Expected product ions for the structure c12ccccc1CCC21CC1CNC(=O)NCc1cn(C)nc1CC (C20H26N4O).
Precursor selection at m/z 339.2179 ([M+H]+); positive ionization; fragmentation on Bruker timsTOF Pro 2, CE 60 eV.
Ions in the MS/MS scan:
# tall [>30%]
123.0919 [C7H11N2+]
# medium [5-30%]
166.0979 [C8H12N3O+]; 142.0780 [C11H10+]; 129.0700 [C10H9+]; 128.0622 [C10H8+]; 115.0546 [C9H7+]; 111.0919 [C6H11N2+]; 109.0762 [C6H9N2+]; 108.0686 [C6H8N2+]; 95.0607 [C5H7N2+]; 83.0608 [C4H7N2+]; 82.0656 [C5H8N+]
Ion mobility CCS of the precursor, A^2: 176.3
